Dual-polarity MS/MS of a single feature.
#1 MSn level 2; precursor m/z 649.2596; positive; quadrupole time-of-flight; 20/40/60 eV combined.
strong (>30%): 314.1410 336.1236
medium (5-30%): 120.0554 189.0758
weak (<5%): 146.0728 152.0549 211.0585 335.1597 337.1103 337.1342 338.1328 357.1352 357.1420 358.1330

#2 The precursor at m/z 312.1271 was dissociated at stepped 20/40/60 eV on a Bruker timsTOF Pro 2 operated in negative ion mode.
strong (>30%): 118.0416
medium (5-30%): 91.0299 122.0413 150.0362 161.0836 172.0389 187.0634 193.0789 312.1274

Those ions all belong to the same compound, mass 313.1352 from 649.2596 as [2M+Na]+, 313.1344 from 312.1271 as [M-H]-.
Formula	C16H16FN5O
Fragments	from the [2M+Na]+ precursor, 336.1236 C16H16FN5NaO+, 120.0554 C6H6N3+
Name	1-[(4-fluorophenyl)methyl]-3-(1-{[1,2,4]triazolo[4,3-a]pyridin-3-yl}ethyl)urea
Smiles	O=C(NCc1ccc(F)cc1)NC(C)c1nnc2ccccn12
